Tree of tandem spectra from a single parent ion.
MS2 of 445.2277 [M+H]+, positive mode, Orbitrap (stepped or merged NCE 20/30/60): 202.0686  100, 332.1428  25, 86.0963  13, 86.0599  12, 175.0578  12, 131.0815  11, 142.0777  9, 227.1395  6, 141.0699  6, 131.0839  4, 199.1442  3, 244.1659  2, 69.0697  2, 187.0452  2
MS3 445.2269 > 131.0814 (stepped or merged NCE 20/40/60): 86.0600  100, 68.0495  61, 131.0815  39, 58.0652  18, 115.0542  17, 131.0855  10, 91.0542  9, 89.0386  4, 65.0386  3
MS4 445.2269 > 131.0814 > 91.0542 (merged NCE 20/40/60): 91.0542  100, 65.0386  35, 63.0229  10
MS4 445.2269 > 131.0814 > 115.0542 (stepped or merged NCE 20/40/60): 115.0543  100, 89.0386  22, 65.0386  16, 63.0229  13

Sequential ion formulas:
C23H33N4O3S+ -(C18H22N2OS)-> C5H11N2O2+
{"formula": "C23H32N4O3S", "name": "E3 ligase Ligand 1A", "smiles": "c1cc(-c2scnc2C)ccc1C(C)NC(=O)C1CC(O)CN1C(=O)C(N)C(C)(C)C"}
